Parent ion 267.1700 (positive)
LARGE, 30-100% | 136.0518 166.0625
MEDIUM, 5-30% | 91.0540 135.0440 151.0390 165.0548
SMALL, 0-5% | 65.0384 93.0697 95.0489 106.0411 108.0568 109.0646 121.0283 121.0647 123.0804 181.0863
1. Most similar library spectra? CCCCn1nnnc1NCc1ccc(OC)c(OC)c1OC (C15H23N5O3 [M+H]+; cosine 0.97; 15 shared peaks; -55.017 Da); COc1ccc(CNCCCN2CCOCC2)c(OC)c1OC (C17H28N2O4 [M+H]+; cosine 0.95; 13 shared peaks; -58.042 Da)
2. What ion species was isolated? [M+H]+
3. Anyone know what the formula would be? C14H22N2O3
4. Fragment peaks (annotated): 181.0863 C10H13O3+, 166.0625 C9H10O3+, 165.0548 C9H9O3+, 151.0390 C8H7O3+, 136.0518 C8H8O2+, 135.0440 C8H7O2+, 108.0568 C7H8O+, 91.0540 C7H7+
5. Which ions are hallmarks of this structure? 91.0540 = benzyl/tropylium
6. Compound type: Benzenoids > Benzene and substituted derivatives > Phenylmethylamines
7. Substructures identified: methoxy; secondary amine; tertiary amine; benzene ring; piperazine
8. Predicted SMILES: O(C)c1ccc(CN2CCNCC2)c(OC)c1OC
9. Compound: Trimetazidine
10. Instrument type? Orbitrap ID-X
11. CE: NCE 60
